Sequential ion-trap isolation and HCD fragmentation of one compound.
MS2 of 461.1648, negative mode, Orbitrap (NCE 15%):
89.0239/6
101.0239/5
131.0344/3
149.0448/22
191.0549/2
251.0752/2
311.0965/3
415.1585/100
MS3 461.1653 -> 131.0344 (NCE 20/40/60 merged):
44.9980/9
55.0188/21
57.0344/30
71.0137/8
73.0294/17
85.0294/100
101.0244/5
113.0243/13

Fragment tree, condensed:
C20H29O12- -(C15H22O8)-> C5H7O4-
Which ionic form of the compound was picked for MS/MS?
[M+HCOO]-
Best-fit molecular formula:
C19H28O10
What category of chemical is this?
Organooxygen compounds / Carbohydrates and carbohydrate conjugates
Identify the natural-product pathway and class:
Shikimates and Phenylpropanoids > Phenylethanoids (C6-C2)
Putative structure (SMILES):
OCC1(O)COC(OCC2OC(OCCc3ccccc3)C(O)C(O)C2O)C1O
Name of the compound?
Icariside D1
